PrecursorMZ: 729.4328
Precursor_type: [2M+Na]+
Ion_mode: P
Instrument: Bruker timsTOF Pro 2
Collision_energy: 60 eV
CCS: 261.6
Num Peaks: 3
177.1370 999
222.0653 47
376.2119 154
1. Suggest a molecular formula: C20H27N5O
2. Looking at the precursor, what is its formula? C40H54N10NaO2+
3. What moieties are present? tertiary amine, urea, benzene ring, pyrrolidine, pyrazole
4. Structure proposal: O=C(NCc1cnn(-c2ccccc2)c1)N1CCCC1CN1CCCC1
